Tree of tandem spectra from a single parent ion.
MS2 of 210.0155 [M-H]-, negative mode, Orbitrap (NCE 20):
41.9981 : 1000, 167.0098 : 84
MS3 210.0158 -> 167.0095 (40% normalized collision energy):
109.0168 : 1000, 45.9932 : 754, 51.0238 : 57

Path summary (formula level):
C7H4N3O5- -(CHNO)-> C6H3N2O4-
1. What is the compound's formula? C7H5N3O5
2. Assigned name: 3,5-Dinitrobenzamide
3. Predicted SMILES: NC(=O)c1cc([N+](=O)[O-])cc([N+](=O)[O-])c1
